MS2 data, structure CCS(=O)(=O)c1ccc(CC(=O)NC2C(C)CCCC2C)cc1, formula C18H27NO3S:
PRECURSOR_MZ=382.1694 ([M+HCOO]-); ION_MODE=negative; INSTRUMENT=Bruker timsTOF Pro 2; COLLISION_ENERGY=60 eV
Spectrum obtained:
154.0095,100
90.0476,13
106.0435,9
183.0488,8
243.1616,6
117.0342,2
Collision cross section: 194.3
